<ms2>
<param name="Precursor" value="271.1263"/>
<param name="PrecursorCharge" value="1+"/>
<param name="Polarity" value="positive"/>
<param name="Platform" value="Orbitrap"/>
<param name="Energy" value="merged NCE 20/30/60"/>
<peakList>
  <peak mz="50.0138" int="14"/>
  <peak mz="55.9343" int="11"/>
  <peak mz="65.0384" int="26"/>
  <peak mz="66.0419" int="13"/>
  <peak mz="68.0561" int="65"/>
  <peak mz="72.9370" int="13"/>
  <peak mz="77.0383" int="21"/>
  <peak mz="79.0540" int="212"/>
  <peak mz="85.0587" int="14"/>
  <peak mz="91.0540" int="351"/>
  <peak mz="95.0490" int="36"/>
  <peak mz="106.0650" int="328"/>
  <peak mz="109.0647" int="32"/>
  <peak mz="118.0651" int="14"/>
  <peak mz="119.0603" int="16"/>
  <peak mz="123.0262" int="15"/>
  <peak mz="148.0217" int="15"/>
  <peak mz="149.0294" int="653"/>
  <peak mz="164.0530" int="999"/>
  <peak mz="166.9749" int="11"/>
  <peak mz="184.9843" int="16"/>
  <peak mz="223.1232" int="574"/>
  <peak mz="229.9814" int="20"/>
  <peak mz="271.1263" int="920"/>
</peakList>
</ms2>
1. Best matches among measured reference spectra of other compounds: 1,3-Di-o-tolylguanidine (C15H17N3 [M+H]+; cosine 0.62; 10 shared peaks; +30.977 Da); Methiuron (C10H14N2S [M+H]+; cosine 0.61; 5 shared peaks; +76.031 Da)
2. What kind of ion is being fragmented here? [M+H]+
3. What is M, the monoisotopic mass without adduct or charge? 270.1191
4. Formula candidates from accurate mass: C16H18N2S (-0.2 ppm), C14H20FO2P (+2.0 ppm), C13H16F2N2O2 (+3.8 ppm), C13H19FN2OS (-4.4 ppm); 11 CHNOPSFCl formulas within 5 ppm
5. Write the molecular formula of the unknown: C16H18N2S
6. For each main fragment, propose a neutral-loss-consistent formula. 223.1232 C15H15N2+; 164.0530 C9H10NS+; 149.0294 C8H7NS+; 106.0650 C7H8N+; 91.0540 C7H7+; 79.0540 C6H7+
7. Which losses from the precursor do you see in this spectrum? CH4S (methanethiol) to 223.1232
8. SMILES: CSC(=Nc1ccc(C)cc1)Nc1ccc(C)cc1
